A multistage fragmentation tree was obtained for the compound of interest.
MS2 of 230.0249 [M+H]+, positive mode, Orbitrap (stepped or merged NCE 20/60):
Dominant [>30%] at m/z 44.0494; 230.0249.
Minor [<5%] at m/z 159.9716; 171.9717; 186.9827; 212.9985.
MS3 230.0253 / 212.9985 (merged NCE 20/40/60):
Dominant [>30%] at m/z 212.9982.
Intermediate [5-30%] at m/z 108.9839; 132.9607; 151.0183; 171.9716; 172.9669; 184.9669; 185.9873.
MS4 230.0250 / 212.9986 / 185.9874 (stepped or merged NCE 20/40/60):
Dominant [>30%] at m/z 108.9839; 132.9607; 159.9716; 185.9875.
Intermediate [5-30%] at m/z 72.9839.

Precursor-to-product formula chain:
C9H10Cl2N3+, minus H3N gives C9H7Cl2N2+, minus CHN gives C8H6Cl2N+
Q: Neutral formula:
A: C9H9Cl2N3
Q: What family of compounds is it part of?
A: Benzenoids > Benzene and substituted derivatives > Halobenzenes
Q: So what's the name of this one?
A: clonidine
Q: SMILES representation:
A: Clc1cccc(Cl)c1NC1=NCCN1
